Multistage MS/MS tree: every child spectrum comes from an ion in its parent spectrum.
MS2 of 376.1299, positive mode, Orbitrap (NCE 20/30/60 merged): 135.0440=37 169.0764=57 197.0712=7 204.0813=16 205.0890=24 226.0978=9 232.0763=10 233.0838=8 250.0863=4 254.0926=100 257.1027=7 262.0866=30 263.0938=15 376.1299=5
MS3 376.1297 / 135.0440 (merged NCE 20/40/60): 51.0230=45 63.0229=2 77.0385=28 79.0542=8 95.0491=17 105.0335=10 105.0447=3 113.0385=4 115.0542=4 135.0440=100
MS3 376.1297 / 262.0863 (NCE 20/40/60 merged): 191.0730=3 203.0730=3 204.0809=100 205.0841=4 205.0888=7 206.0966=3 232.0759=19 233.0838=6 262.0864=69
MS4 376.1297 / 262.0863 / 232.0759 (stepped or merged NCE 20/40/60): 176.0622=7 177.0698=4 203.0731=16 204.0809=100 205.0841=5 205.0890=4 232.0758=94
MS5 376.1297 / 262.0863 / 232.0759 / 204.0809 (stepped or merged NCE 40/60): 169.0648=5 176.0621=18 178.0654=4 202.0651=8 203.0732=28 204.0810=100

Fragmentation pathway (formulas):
C21H18N3O4+, minus C13H11N3O2 gives C8H7O2+
C21H18N3O4+, minus C4H6N2O2 gives C17H12NO2+, minus CH2O gives C16H10NO+, minus CO gives C15H10N+
Adduct: [M+H]+
Formula: C21H17N3O4
Class: Organoheterocyclic compounds > Indoles and derivatives > Pyridoindoles
Smiles: O=C1NCC(=O)N2C1Cc1c([nH]c3ccccc13)C2c1ccc2c(c1)OCO2
Name: Nortadalafil
